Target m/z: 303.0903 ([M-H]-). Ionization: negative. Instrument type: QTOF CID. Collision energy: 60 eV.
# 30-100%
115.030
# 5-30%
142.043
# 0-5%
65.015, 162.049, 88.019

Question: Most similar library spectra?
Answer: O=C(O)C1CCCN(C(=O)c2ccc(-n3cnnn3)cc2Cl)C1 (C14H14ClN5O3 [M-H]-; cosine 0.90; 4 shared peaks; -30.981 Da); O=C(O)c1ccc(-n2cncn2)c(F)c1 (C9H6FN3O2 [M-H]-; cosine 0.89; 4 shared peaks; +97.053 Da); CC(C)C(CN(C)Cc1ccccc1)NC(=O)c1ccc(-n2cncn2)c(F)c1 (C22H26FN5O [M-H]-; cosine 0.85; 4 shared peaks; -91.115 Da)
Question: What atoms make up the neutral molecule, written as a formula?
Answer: C14H13FN4O3
Question: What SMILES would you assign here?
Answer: O=C(NC1CC(C(=O)O)C1)c1ccc(-n2cncn2)c(F)c1
